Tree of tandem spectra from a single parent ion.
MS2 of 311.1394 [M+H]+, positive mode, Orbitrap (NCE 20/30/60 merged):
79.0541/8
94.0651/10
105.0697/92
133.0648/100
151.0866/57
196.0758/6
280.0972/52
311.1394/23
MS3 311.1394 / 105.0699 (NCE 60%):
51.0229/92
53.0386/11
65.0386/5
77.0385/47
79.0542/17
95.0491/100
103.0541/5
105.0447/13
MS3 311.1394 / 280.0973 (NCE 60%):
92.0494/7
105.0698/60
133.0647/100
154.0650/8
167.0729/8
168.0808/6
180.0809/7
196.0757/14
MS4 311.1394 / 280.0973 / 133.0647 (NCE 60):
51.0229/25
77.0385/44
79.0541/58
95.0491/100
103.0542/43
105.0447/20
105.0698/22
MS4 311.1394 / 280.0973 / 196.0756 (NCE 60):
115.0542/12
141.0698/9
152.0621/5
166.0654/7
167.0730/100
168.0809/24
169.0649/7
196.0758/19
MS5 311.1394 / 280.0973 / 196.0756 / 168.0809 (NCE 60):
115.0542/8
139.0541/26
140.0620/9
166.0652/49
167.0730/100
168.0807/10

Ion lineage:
C18H19N2O3+, minus C10H10N2O3 gives C8H9+
C18H19N2O3+, minus CH5N gives C17H14NO3+, minus C8H5NO2 gives C9H9O+
C18H19N2O3+, minus CH5N gives C17H14NO3+, minus C4H4O2 gives C13H10NO+, minus CO gives C12H10N+
Give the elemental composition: C18H18N2O3. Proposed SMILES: CNC(=O)c1cccc(NC(=O)C2CCOc3ccccc32)c1.
